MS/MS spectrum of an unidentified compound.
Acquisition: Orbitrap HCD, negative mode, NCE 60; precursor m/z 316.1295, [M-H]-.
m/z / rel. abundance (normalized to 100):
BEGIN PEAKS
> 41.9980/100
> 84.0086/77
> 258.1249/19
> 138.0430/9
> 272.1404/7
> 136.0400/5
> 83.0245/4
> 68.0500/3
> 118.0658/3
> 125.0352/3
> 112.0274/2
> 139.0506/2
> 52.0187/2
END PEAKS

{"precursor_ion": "C16H18N3O4-", "fragments": "258.1249 C14H16N3O2-, 84.0086 C3H2NO2-, 41.9980 CNO-", "diagnostic_ions": "41.9980 = cyanate", "formula": "C16H19N3O4", "rdbe": "9", "groups": "carboxylic acid; imide; tertiary amine; urea; benzene ring; piperidine", "smiles": "O=C(O)CN1C(=O)NC2(CCN(Cc3ccccc3)CC2)C1=O"}
